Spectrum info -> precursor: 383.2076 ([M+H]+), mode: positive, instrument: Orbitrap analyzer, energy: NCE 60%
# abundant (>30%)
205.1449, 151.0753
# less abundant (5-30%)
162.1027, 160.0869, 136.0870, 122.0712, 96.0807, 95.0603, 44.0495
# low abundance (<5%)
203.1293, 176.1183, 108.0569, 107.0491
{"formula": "C21H26N4O3", "groups": "amide; methoxy; aniline nitrogen; benzene ring; pyrrolidine; pyrimidine", "smiles": "COc1ccc(CC(=O)N2CC3CN(c4nccc(C)n4)CC3C2)cc1OC"}
